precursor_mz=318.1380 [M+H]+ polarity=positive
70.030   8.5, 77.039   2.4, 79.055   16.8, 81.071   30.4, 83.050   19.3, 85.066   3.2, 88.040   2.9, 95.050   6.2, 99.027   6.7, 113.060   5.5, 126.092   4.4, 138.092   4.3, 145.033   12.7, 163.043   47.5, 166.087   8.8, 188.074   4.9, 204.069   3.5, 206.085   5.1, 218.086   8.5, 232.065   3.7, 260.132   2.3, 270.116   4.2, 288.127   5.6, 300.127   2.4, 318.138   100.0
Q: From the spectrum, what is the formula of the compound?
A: C14H23NO5S
Q: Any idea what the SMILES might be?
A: CCC1(C(=O)N2CCOC3(CCS(=O)(=O)CC3)C2)COC1
Q: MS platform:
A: Bruker timsTOF Pro 2
Q: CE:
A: 40 eV
